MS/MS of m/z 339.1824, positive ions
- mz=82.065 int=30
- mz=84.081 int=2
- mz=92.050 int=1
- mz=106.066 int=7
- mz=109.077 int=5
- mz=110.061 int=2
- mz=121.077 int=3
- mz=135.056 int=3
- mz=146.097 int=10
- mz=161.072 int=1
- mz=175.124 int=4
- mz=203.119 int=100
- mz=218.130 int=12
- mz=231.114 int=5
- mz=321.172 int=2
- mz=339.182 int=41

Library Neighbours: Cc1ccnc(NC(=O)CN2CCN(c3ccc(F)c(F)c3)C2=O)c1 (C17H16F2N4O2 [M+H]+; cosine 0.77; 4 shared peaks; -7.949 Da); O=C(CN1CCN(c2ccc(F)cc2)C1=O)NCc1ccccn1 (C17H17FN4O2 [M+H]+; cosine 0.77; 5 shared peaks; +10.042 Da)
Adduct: [M+H]+
Candidate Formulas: C12H22N10S (+0.5 ppm), C19H22N4O2 (+2.5 ppm), C18H27ClN2O2 (-2.9 ppm), C19H30OS2 (+3.9 ppm), C13H24F2N4O4 (-4.3 ppm); 38 CHNOPSFCl formulas within 10 ppm
Formula: C19H22N4O2
Smiles: Cc1cccc(NC(=O)C2CCCN2CC(=O)Nc2ccccc2)n1
Name: (2S)-N-(6-methylpyridin-2-yl)-1-[(phenylcarbamoyl)methyl]pyrrolidine-2-carboxamide
Instrument: Bruker timsTOF Pro 2
Collision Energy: stepped 20/40/60 eV
Ccs: 185.3
